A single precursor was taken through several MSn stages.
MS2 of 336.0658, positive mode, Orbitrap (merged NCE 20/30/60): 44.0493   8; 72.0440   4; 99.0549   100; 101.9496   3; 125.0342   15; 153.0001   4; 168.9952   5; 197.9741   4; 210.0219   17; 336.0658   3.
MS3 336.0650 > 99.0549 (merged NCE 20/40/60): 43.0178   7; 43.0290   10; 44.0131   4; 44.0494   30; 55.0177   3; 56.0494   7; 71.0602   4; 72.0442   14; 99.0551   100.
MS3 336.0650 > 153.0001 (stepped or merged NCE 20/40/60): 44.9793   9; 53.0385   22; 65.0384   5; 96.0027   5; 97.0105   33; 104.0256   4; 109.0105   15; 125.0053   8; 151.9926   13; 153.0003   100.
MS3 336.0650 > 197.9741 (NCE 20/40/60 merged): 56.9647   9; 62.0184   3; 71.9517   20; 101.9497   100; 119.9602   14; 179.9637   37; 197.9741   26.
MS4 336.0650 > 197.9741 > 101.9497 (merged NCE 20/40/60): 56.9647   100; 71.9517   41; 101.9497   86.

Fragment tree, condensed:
C14H14N3O5S+ -(C10H7NO4S)-> C4H7N2O+
C14H14N3O5S+ -(C7H9N3O3)-> C7H5O2S+
1. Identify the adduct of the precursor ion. [M+H]+
2. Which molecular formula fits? C14H13N3O5S
3. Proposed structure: c1cccc2c1C(O)=C(C(=O)Nc1cc(C)on1)N(C)S2(=O)=O
4. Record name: isoxicam
